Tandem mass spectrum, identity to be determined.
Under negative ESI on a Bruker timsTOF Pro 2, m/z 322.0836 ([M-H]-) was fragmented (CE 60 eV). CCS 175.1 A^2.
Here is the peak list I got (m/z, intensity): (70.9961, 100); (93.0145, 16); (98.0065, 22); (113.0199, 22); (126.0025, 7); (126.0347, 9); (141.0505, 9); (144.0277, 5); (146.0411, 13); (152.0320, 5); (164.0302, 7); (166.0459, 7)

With [M-H]- as the ion type, we get M = 322.0836 + 1.0073 = 323.0909.
Formula: C15H15F2N3OS, +1.5 ppm, RDBE 9 (one of 65 candidates at 10 ppm).
Formulas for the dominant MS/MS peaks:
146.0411 C9H5FN-, loss of C6H9FN2OS
126.0347 C9H4N-, loss of C6H10F2N2OS
126.0025 C5H4NOS-, loss of C10H10F2N2
98.0065 C4H4NS-, loss of C11H10F2N2O
93.0145 C6H2F-, loss of C9H12FN3OS
Each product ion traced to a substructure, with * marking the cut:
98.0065 *c1scnc1C
Result: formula C15H15F2N3OS, SMILES Cc1ncsc1CNC(=O)N1CCc2c(F)cc(F)cc2C1
